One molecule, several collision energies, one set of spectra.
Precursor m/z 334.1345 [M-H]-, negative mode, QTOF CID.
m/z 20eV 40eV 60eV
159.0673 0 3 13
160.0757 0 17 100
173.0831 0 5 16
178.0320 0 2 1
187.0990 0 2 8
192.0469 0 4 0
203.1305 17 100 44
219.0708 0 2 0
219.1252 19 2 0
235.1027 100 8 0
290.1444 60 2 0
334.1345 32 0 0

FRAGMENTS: 290.1444 C14H20N5S-; 235.1027 C11H15N4S-; 203.1305 C11H15N4-; 173.0831 C9H9N4-; 159.0673 C8H7N4-
FORMULA: C15H21N5O2S
SMILES: C1(CSc2nc3nc(C)c(CCCC)c(C)n3n2)CNC(=O)O1
